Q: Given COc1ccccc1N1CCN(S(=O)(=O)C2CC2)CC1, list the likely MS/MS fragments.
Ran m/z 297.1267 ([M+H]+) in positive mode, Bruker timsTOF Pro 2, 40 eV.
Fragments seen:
mz,intensity,formula
134.061,7,C8H8NO+
135.069,14,C8H9NO+
150.092,100,C9H12NO+
